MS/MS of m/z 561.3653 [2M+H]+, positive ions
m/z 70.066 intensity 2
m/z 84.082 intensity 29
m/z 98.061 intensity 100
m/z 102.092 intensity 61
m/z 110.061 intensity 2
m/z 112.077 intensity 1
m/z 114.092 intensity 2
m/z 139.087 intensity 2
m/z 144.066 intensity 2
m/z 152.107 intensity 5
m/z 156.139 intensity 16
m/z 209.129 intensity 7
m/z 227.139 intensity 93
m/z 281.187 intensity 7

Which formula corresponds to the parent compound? C15H24N2O3. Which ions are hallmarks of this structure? 84.082 = tetrahydropyridinium (piperidine type). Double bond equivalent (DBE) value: 5. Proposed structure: O=C1CCCC(C(=O)N2CCC(OCC3CC3)CC2)N1. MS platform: Bruker timsTOF Pro 2. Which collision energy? 60 eV. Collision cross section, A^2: 230.4.
